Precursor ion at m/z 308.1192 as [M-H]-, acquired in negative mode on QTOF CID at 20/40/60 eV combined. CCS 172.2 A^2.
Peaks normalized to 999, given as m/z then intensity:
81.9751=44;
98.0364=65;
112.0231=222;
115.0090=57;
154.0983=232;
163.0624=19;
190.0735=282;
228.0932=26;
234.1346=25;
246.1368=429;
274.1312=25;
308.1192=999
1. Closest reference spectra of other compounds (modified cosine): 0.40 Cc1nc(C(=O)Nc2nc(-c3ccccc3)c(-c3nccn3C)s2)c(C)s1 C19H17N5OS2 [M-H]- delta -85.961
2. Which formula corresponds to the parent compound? C13H19N5O2S
3. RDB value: 7
4. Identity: 2-[butyl({7-ethyl-5-oxo-5H-[1,3,4]thiadiazolo[3,2-a]pyrimidin-2-yl})amino]acetamide
5. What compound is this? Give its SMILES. CCc1cc(=O)n2nc(N(CCCC)CC(N)=O)sc2n1
